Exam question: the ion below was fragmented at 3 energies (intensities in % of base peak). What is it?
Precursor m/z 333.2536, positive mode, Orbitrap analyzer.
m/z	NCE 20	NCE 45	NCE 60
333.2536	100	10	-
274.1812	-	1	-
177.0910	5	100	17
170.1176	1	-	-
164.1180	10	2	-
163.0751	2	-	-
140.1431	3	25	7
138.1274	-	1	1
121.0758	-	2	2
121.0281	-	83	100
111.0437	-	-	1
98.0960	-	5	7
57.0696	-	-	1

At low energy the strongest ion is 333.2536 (C20H33N2O2+), but at high energy 121.0281 (C7H5O2+) outgrows it.
adduct	[M+H]+
formula	C20H32N2O2
smiles	CCCCOc1ccc(C(=O)NCC2CCN(C(C)C)CC2)cc1
